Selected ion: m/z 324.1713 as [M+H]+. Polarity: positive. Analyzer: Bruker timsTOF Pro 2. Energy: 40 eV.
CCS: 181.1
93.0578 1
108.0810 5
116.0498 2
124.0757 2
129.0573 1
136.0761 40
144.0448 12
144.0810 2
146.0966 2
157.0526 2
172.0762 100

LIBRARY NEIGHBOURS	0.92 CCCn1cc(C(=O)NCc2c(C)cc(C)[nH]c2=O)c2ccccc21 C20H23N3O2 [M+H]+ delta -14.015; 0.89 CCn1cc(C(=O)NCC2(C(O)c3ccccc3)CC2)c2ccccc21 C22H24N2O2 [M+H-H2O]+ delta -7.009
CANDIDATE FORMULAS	C13H27Cl2N5 (-1.0 ppm), C19H21N3O2 (+2.0 ppm), C17H26NO3P (-3.1 ppm), C13H23F2N3O4 (-5.1 ppm), C14H21F4N3O (+6.0 ppm); 28 CHNOPSFCl formulas within 10 ppm
FORMULA	C19H21N3O2
FRAGMENTS	172.0762 C11H10NO+; 144.0448 C9H6NO+; 136.0761 C8H10NO+; 108.0810 C7H10N+
SMILES	CCn1cc(C(=O)NCc2c(C)cc(C)[nH]c2=O)c2ccccc21
